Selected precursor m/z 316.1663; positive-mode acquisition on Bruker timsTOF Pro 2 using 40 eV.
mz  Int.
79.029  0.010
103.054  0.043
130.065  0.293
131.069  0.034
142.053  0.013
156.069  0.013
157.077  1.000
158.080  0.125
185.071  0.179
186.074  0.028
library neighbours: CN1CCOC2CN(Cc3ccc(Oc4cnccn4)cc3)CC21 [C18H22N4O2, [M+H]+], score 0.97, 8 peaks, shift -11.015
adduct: [M+H]+
formula: C17H21N3O3
precursor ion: C17H22N3O3+
groups: alcohol, methoxy, tertiary amine, benzene ring, pyrrolidine
smiles: COC1CC(CO)N(Cc2ccc(Oc3cnccn3)cc2)C1
